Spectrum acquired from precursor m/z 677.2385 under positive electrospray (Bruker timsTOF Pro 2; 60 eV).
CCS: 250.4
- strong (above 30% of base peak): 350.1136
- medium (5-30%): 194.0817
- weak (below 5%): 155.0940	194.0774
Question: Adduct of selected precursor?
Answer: [2M+Na]+
Question: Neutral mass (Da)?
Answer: 327.1237
Question: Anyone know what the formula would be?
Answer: C16H22ClNO4
Question: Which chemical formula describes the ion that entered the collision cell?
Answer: C32H44Cl2N2NaO8+
Question: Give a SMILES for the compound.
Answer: COCC1CC(OC)CN1C(=O)COc1cccc(Cl)c1C
